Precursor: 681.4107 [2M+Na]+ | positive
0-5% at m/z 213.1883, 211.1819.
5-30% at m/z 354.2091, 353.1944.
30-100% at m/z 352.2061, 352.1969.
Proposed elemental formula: C19H27N3O2. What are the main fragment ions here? 211.1819 C12H23N2O+. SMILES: CC(C)C(C)NC(=O)C1CCN(Cc2nc3ccccc3o2)CC1. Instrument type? Bruker timsTOF Pro 2. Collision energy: 20/40/60 eV combined. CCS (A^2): 255.3.
